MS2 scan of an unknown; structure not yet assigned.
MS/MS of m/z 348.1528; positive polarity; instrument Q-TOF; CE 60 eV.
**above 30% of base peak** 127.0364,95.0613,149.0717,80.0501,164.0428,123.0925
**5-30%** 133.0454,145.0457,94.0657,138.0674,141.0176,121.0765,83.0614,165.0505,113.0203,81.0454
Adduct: [M+H]+
Formula: C18H19F2N3O2
Groups: amide, benzene ring, pyrazole, aryl fluoride
Smiles: Cn1nc(C2CC2)cc1C(=O)NC1CCOC1c1ccc(F)c(F)c1
